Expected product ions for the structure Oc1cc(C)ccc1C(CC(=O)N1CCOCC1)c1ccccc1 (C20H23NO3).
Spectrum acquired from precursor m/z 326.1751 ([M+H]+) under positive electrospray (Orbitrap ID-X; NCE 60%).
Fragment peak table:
small (0-5%) at m/z 179.0864 80.0491 86.0601 105.0695 138.0548 88.0759 91.0542 57.0696.
medium (5-30%) at m/z 197.0967 42.0339 182.0732 108.0440 169.1017 161.1323 119.0853.
large (30-100%) at m/z 70.0287 114.0551.
